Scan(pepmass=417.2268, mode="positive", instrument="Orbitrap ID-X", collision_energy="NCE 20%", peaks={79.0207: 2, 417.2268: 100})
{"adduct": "[M+H]+", "candidate_formulas": "C24H32O6 (-0.9 ppm), C18H33N4O5P (+1.6 ppm), C23H27F3N4 (+1.8 ppm); 49 CHNOPSFCl formulas within 5 ppm", "formula": "C24H32O6"}
